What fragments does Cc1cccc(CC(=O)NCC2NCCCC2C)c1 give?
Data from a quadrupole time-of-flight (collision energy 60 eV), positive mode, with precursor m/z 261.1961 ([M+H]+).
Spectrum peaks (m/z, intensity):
67.054 ... 4
70.065 ... 3
77.039 ... 36
79.054 ... 24
82.065 ... 2
84.081 ... 4
95.086 ... 3
96.082 ... 3
103.055 ... 19
105.070 ... 100
112.113 ... 5
Collision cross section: 165.5
